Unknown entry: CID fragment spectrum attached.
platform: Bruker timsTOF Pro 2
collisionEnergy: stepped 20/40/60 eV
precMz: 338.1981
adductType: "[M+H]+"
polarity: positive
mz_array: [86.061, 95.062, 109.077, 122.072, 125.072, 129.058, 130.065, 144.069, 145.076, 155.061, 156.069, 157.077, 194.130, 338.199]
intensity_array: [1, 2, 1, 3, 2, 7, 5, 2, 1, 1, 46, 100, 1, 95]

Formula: C19H23N5O
Smiles: N1(C)CCOC(CNc2ccnc3ccccc23)C1c1ccnn1C
